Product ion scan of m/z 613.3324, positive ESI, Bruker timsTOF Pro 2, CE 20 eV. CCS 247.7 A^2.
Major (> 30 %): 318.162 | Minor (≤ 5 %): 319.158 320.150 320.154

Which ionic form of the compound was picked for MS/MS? [2M+Na]+. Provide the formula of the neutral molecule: C15H25N3OS.
